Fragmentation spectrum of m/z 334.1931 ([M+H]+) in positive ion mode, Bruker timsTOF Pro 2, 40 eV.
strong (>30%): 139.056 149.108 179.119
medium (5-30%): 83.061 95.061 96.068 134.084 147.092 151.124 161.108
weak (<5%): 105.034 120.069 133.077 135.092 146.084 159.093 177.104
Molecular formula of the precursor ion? C18H25FN3O2+. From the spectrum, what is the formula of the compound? C18H24FN3O2. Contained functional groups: methoxy, secondary amine, benzene ring, imidazole, aryl fluoride. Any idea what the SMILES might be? c1cc(OC)c(F)cc1CNC(c1nccn1C)C1CCOCC1.
